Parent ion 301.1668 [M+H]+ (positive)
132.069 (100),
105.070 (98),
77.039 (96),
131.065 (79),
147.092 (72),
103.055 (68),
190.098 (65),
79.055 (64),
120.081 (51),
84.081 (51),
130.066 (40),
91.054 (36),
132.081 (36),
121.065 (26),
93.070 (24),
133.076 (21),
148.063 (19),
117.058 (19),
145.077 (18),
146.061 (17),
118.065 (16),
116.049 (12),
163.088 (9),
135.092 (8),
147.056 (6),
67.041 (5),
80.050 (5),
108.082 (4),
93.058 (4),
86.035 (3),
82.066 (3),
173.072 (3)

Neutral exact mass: 300.1586. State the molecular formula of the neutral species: C16H20N4O2. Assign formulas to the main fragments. 105.070 C8H9+, 103.055 C8H7+, 77.039 C6H5+. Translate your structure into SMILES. Cc1ccc(C)c(-n2cnc(=O)n2C(C)C(=O)NC2CC2)c1. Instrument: Bruker timsTOF Pro 2. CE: 60 eV. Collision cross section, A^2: 177.1.
